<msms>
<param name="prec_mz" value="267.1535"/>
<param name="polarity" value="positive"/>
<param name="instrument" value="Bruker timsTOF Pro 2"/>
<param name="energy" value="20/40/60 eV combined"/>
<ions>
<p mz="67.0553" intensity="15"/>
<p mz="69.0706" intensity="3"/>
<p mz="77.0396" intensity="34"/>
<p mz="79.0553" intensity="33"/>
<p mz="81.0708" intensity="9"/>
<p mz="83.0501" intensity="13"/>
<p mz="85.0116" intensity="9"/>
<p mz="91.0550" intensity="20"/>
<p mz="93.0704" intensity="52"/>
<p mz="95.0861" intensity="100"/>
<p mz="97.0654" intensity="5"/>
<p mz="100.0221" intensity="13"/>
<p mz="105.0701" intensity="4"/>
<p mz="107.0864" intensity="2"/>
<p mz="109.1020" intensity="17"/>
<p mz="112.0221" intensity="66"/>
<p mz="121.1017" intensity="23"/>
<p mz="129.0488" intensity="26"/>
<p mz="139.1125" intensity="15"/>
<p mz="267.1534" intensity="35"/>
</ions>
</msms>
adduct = [M+H]+
formula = C14H22N2OS
smiles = Cc1ncsc1CNC(C1CCOCC1)C1CC1
